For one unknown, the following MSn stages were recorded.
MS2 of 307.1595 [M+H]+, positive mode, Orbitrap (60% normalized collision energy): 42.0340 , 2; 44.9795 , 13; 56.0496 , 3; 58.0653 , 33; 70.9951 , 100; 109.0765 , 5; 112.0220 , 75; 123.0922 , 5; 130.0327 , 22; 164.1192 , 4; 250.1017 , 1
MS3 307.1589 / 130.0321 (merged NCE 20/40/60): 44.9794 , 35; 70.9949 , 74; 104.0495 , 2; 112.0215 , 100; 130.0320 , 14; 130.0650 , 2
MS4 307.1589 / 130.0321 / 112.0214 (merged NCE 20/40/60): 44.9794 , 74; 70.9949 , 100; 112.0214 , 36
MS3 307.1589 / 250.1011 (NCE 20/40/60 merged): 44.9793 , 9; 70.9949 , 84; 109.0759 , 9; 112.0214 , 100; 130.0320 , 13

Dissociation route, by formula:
C15H23N4OS+, minus C3H7N gives C12H16N3OS+
1. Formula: C15H22N4OS
2. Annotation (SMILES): Cc1nc(Cn2nc(C)c(C3COCCN3C)c2C)cs1
